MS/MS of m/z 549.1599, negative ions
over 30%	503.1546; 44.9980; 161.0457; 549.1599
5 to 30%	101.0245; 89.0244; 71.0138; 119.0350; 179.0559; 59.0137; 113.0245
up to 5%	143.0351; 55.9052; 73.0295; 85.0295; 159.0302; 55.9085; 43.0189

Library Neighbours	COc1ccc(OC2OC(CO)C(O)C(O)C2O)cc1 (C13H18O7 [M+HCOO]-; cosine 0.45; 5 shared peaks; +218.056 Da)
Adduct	[M+HCOO]-
Formula	C25H28O11
Fragments	503.1546 C25H27O11-; 161.0457 C6H9O5-; 44.9980 CHO2-
Rdbe	12
Class	2-arylbenzofuran flavonoids
Np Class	Shikimates and Phenylpropanoids > Lignans > Neolignans
Smiles	COc1cc(C(O)CCOC2OC(CO)C(O)C(O)C2O)cc2cc(-c3ccc4c(c3)OCO4)oc12
Instrument	Orbitrap ID-X
Collision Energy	15% (normalized)
